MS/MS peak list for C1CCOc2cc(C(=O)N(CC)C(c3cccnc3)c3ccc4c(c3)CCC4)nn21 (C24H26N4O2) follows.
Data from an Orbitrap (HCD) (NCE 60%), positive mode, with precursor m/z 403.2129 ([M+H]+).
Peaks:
strong (>30%): 208.1122 [C15H14N+] 180.0807 [C13H10N+]
medium (5-30%): 206.0968 [C15H12N+] 193.0887 [C14H11N+] 207.1048 [C15H13N+]
